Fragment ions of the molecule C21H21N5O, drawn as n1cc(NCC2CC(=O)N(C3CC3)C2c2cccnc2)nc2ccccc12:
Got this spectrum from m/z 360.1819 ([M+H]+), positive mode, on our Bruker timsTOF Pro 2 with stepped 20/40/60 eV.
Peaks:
# MZ|int
92.050|8
117.058|10
118.066|32
129.046|29
130.066|11
146.062|26
149.108|12
158.072|58
203.119|30
242.129|6
275.130|5
303.124|18
360.182|100
